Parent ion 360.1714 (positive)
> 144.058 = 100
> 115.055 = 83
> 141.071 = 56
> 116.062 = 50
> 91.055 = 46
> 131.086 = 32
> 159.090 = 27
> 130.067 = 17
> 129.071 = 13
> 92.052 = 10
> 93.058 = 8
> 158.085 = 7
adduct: [M+H]+
neutral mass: 359.1634
formula: C22H21N3O2
precursor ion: C22H22N3O2+
fragments: 141.071 C11H9+; 131.086 C10H11+; 130.067 C9H8N+; 129.071 C10H9+; 116.062 C9H8+; 115.055 C9H7+; 92.052 C6H6N+; 91.055 C7H7+
groups: amide; benzene ring; pyrimidine
smiles: Cc1cccc(C2CC2C(=O)Nc2ccc(Oc3nccc(C)n3)cc2)c1
instrument: Bruker timsTOF Pro 2
collision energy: 60 eV
ccs: 208.6
